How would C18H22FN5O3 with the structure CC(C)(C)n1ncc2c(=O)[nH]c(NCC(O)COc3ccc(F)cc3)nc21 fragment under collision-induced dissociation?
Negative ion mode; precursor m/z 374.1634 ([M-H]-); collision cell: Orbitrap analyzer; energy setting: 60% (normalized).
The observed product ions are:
abundant (above 30% of base peak)	111.0254 [C6H4FO-]
less abundant (5-30%)	67.0301 133.0157 [C5HN4O-] 174.0426 [C7H4N5O-] 176.0583 [C7H6N5O-] 188.0582 [C8H6N5O-] 191.0943 [C9H11N4O-] 206.0690 232.1209 [C11H14N5O-]
low abundance (below 5%)	91.0187 [C6H3O-] 135.0318 175.0502 178.0733 [C7H8N5O-]
